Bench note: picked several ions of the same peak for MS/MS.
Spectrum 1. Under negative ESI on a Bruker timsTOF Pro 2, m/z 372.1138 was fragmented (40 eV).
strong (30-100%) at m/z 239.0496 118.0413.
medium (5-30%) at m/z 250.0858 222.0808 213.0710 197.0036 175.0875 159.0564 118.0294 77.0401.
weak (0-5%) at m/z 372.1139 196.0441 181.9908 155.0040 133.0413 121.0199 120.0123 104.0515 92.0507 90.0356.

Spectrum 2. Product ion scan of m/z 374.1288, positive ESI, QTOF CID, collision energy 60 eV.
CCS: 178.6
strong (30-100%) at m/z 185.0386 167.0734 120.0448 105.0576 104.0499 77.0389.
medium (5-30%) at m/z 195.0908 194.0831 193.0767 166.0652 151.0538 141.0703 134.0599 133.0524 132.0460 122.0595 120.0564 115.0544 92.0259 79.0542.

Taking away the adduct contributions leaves 373.1211 from 372.1138 as [M-H]-; 373.1215 from 374.1288 as [M+H]+.
Formula: C17H19N5O3S
Fragments: from the [M+H]+ precursor, 134.0599 C8H8NO+, 120.0448 C7H6NO+, 105.0576 C7H7N+, 104.0499 C7H6N+, 77.0389 C6H5+
Smiles: CC(C)NS(=O)(=O)c1ccc(NC(=O)Cn2nnc3ccccc32)cc1
